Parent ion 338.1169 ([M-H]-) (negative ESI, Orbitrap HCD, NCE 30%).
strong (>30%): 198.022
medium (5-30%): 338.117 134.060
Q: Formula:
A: C15H21N3O4S
Q: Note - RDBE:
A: 7
Q: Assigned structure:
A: CC(=O)Nc1ccc(S(=O)(=O)NNC(=O)C2CCCCC2)cc1
Q: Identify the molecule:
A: N-(4-{[2-(cyclohexylcarbonyl)hydrazino]sulfonyl}phenyl)acetamide
